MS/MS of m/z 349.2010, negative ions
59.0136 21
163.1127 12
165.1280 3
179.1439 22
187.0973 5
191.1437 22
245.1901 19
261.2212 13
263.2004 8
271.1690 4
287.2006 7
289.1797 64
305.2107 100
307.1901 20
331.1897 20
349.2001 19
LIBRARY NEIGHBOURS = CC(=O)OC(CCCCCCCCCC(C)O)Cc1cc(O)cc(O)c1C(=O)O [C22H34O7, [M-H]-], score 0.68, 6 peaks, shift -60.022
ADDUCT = [M-H]-
CANDIDATE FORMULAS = C14H31N4O4P (0.0 ppm), C20H30O5 (-3.0 ppm), C24H30S (+4.2 ppm), C16H26N6O3 (+4.7 ppm), C13H30N6O3S (-4.9 ppm); 12 CHNOPSFCl formulas within 5 ppm
FORMULA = C20H30O5
FRAGMENTS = 331.1897 C20H27O4-; 307.1901 C18H27O4-; 305.2107 C19H29O3-; 289.1797 C18H25O3-; 245.1901 C17H25O-; 191.1437 C13H19O-; 179.1439 C12H19O-; 59.0136 C2H3O2-
CLASS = Lipids and lipid-like molecules > Fatty Acyls > Eicosanoids
GROUPS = carboxylic acid; ester; ketone; long alkyl chain
SMILES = O=C(O)CCCCCCCC1(OC(C)=O)C=CC(=O)C1CC=CCC
INSTRUMENT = Orbitrap ID-X
COLLISION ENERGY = stepped or merged NCE 20/30/60
